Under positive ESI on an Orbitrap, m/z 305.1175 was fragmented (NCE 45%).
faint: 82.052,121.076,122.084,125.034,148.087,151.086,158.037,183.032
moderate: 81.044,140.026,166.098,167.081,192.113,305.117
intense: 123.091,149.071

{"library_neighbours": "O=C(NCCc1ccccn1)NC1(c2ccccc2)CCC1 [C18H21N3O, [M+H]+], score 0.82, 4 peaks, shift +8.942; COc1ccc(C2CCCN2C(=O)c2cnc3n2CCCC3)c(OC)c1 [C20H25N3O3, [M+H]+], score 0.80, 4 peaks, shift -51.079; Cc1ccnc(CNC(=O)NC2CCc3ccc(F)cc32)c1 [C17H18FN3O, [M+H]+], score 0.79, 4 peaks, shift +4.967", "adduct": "[M+H]+", "formula": "C15H17ClN4O", "precursor_ion": "C15H18ClN4O+", "smiles": "CC(NC(=O)c1cnc2n1CCCC2)c1ccc(Cl)cn1"}
